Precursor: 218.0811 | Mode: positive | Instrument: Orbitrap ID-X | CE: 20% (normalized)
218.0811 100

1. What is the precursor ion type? [M+H]+
2. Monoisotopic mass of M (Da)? 217.0739
3. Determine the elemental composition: C12H11NO3
